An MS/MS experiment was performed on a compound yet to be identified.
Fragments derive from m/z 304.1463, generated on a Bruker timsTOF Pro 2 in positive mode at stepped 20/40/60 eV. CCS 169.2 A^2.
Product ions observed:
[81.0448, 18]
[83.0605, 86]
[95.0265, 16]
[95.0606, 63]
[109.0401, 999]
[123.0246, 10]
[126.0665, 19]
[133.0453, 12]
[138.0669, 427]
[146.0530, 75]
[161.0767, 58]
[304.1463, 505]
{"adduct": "[M+H]+", "neutral_mass": "303.1383", "precursor_ion": "C16H19FN3O2+", "fragments": "161.0767 C11H10F+; 146.0530 C10H7F+; 109.0401 C5H5N2O+; 83.0605 C4H7N2+", "formula": "C16H18FN3O2", "rdbe": "9", "groups": "amide; benzene ring; pyrazole; aryl fluoride", "smiles": "Cn1nccc1C(=O)NCC1CCOC1c1ccc(F)cc1"}
